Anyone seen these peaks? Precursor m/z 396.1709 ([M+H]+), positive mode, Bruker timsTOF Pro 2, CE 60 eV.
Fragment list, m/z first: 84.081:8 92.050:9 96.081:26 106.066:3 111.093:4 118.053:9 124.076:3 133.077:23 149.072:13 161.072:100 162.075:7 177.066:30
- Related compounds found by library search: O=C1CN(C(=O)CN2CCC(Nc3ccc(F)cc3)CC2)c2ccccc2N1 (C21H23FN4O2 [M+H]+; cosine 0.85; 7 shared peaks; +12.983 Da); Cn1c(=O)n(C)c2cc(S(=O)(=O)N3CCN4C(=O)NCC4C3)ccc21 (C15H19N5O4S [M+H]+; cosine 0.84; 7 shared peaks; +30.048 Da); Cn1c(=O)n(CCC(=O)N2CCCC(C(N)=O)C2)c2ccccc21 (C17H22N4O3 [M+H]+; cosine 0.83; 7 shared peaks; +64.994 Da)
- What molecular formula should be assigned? C17H25N5O4S
- Suggested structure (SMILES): CNC(=O)CN1CCC(NS(=O)(=O)c2ccc3c(c2)n(C)c(=O)n3C)CC1
